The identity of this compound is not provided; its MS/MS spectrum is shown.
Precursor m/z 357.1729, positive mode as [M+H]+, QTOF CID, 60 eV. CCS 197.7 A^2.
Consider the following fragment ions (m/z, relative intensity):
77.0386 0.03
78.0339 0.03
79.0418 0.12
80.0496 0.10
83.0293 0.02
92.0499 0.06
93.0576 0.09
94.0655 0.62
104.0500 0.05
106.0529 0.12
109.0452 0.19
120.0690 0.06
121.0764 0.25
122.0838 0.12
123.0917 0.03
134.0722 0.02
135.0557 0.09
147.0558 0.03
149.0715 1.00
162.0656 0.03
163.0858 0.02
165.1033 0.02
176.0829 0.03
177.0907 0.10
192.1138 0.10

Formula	C19H21FN4O2
Groups	amide; lactam; benzene ring; pyridine; aryl fluoride
Smiles	C1(=O)C(NC(=O)c2ccc(N(C)C)nc2)CCN1Cc1ccc(F)cc1
